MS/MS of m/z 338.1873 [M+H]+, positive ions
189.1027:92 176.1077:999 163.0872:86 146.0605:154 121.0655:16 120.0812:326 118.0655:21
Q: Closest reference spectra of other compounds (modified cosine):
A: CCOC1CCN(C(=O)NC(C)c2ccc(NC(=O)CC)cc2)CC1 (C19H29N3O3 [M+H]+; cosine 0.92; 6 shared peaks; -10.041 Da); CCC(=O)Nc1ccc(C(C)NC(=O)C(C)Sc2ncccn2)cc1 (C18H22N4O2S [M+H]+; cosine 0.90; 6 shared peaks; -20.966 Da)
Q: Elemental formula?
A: C20H23N3O2
Q: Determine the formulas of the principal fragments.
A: 189.1027 C11H13N2O+; 176.1077 C11H14NO+; 163.0872 C9H11N2O+; 146.0605 C9H8NO+; 120.0812 C8H10N+
Q: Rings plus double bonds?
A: 11
Q: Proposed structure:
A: CCC(=O)Nc1ccc(C(C)NC(=O)N2Cc3ccccc3C2)cc1
Q: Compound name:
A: N-[1-(4-propanamidophenyl)ethyl]-2,3-dihydro-1H-isoindole-2-carboxamide
Q: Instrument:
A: Bruker timsTOF Pro 2
Q: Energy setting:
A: 20 eV
Q: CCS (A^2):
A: 192.2
